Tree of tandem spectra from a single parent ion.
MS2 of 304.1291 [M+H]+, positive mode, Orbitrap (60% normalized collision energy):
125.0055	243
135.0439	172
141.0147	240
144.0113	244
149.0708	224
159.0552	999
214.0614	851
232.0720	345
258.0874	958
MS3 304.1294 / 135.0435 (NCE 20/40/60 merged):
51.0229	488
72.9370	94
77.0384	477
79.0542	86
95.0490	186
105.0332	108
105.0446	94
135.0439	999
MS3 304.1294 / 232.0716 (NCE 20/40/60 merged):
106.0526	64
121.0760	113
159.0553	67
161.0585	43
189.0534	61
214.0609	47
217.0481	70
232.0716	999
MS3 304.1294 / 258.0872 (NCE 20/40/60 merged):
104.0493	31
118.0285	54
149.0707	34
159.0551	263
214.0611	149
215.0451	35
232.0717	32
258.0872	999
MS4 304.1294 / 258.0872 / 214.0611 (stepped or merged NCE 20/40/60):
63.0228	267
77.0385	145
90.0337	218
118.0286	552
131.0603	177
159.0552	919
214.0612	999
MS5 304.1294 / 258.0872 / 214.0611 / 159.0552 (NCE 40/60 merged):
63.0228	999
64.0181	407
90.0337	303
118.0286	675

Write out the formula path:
C15H18N3O4+, minus C4H8O gives C11H10N3O3+
C15H18N3O4+, minus C2H6O gives C13H12N3O3+, minus C2H4O gives C11H8N3O2+, minus C2HNO gives C9H7N2O+
formula	C15H17N3O4
smiles	CCOCCn1cnc2c(oc3nc(OC)cc(C)c32)c1=O
